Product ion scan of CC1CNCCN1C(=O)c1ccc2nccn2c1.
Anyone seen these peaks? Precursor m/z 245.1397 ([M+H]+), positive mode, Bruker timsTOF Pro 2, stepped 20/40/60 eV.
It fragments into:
78.034 38
117.045 104
118.053 140
119.061 189
145.040 35
147.057 211
173.060 22
188.083 41
245.141 999
